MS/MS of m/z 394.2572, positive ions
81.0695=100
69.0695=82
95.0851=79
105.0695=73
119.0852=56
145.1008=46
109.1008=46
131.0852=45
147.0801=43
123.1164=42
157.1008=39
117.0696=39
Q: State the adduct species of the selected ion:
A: [M+NH4]+
Q: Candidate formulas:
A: C16H33N4O4P (-1.5 ppm), C18H28N6O3 (+2.9 ppm), C20H34F2O2S (-3.7 ppm), C22H32O5 (-4.3 ppm), C18H28F4N4 (-4.3 ppm); 20 CHNOPSFCl formulas within 5 ppm
Q: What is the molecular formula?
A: C22H32O5
Q: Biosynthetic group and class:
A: Terpenoids / Diterpenoids
Q: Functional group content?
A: carboxylic acid, ester, aldehyde
Q: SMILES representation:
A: CC(=O)OCC(=CC(=O)O)CCC1C(C=O)=CCC2C(C)(C)CCCC12C
Q: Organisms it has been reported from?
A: Acritopappus confertus
Q: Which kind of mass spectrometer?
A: Orbitrap ID-X
Q: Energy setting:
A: NCE 60
